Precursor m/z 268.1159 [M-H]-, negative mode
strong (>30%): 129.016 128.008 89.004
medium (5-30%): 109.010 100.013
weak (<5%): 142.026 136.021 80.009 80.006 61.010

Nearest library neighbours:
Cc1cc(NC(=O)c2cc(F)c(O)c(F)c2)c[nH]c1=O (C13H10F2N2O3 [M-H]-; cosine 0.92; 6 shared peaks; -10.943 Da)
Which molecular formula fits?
C14H17F2NO2
Determine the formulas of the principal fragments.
129.016 C6H3F2O-, 128.008 C6H2F2O-, 100.013 C5H2F2-
Substructure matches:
amide, phenol, benzene ring, aryl fluoride
Elucidated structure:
CCN(C(=O)c1c(O)cc(F)cc1F)C1CCCC1
MS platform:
Bruker timsTOF Pro 2
Which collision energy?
60 eV
Collision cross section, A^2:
159.3
